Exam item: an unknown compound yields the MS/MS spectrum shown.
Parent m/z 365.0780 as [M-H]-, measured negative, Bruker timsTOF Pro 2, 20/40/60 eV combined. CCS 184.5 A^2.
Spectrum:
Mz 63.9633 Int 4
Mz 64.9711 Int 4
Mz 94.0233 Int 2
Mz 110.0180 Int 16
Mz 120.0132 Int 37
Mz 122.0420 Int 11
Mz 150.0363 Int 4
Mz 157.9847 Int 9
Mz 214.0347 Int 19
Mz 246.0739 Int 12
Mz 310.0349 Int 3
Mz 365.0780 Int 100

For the [M-H]- case the neutral comes to 365.0780 + 1.0073 = 366.0853 Da.
There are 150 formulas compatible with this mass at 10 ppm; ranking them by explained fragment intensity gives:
C17H16F2N2O3S +0.8 ppm, 100%
C18H20FO3PS -0.6 ppm, 98%
C12H14N8O4S -1.6 ppm, 98%
C11H18N4O8S +2.0 ppm, 94%
C13H15FN8S2 +2.1 ppm, 93%
The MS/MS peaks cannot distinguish C17H16F2N2O3S from C12H14N8O4S. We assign C17H16F2N2O3S (+0.8 ppm error, RDBE 10).
Reading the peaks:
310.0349 C14H10F2NO3S-, loss of C3H5N
246.0739 C14H10F2NO-, loss of C3H5NO2S
214.0347 C9H9FNO2S-, loss of C8H6FNO
157.9847 C6H3FO2S-, loss of C11H12FN2O
150.0363 C8H5FNO-, loss of C9H10FNO2S
120.0132 C3H6NO2S-, loss of C14H9F2NO
64.9711 HO2S-, loss of C17H14F2N2O
63.9633 O2S-, loss of C17H15F2N2O
Verdict: c1cc(F)c(S(=O)(=O)N2CCC2)cc1C(=O)NCc1ccc(F)cc1 (formula C17H16F2N2O3S).
